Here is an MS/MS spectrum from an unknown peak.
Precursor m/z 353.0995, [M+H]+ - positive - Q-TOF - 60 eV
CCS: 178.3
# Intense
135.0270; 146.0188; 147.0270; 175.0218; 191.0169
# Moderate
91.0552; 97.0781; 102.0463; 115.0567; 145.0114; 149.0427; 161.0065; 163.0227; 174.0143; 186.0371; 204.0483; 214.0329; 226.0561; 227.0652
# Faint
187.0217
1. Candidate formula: C16H20N2O3S2
2. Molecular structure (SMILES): CN(C(=O)c1sc2ccccc2c1CS(C)(=O)=O)C1CCNC1
3. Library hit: 3-(methanesulfonylmethyl)-N-methyl-N-(pyrrolidin-3-yl)-1-benzothiophene-2-carboxamide
